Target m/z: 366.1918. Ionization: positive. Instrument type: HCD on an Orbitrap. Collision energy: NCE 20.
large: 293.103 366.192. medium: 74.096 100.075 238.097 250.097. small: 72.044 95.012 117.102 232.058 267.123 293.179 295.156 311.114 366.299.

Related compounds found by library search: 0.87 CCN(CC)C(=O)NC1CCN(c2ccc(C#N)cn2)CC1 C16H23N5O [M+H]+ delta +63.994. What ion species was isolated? [M+H]+. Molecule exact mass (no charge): 365.1852. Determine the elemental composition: C20H23N5O2. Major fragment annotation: 293.103 C16H13N4O2+; 250.097 C15H12N3O+; 238.097 C14H12N3O+; 100.075 C5H10NO+; 74.096 C4H12N+. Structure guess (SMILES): CCN(CC)C(=O)N1CCc2nc3cc(-c4ccccc4)[nH]n3c(=O)c2C1.
